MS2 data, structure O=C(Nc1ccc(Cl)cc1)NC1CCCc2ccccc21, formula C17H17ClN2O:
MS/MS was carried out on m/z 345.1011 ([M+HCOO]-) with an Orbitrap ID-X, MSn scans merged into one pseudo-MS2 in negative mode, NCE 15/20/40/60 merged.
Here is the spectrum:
peakList <- data.frame(mz = c(44.998, 126.012, 299.096),
  h = c(7.6, 100.0, 34.2))
